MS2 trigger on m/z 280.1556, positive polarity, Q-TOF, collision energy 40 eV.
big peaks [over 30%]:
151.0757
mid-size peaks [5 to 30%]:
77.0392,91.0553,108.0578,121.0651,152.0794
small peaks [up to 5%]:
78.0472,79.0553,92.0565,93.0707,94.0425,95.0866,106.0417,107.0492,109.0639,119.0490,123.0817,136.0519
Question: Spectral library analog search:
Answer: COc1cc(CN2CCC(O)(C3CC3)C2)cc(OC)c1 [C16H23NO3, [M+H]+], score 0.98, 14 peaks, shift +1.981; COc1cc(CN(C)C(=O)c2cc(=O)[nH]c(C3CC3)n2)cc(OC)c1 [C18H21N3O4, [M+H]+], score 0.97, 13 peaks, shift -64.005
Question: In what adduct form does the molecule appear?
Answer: [M+H]+
Question: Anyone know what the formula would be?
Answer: C15H21NO4
Question: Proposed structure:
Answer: COc1cc(CNC(=O)C2CCOCC2)cc(OC)c1
Question: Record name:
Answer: N-[(3,5-dimethoxyphenyl)methyl]oxane-4-carboxamide
